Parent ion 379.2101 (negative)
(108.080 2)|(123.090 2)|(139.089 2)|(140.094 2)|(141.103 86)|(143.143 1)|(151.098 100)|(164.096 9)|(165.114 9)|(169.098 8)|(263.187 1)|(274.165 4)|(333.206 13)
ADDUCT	[M+HCOO]-
FORMULA	C16H26N6O2
GROUPS	amide, piperidine
SMILES	CC(=O)NC1CCCN(C(=O)Cn2nnnc2C2CCCCC2)C1
NAME	N-{1-[2-(5-cyclohexyl-1H-1,2,3,4-tetrazol-1-yl)acetyl]piperidin-3-yl}acetamide
INSTRUMENT	Bruker timsTOF Pro 2
COLLISION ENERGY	40 eV
CCS	200.6
